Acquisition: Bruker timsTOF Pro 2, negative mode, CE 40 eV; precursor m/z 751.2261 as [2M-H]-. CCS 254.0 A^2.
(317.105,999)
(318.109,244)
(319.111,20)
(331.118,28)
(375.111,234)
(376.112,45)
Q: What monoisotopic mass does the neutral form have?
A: 376.1172
Q: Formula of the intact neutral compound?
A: C20H16N4O4
Q: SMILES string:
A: Cn1nnc2cc(C(=O)Nc3ccc(OCC(=O)O)c4ccccc34)ccc21
